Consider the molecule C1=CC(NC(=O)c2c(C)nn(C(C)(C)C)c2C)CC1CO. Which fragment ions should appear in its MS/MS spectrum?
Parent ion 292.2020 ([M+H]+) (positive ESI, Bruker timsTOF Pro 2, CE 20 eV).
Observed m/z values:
peak_mz;RelativeIntensity;label
79.0554;0.02;C6H7+
97.0767;0.03;C5H9N2+
123.0561;0.09;C6H7N2O+
140.0826;0.20;C6H10N3O+
179.1187;0.09;C10H15N2O+
196.1452;0.04;C10H18N3O+
236.1404;1.00;C12H18N3O2+
292.2027;0.05;C16H26N3O2+
